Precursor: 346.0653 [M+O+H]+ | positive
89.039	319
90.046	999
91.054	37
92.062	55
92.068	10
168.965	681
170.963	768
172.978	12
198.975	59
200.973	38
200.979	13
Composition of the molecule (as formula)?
C14H20BrNO3
Fragment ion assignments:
198.975 C8H8BrO+, 168.965 C7H6Br+, 92.062 C7H8+, 91.054 C7H7+, 90.046 C7H6+, 89.039 C7H5+
Which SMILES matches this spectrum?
COc1cc(Br)ccc1CN1CC(OC)CC1CO
Instrument:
Bruker timsTOF Pro 2
Energy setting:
60 eV
CCS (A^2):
169.8
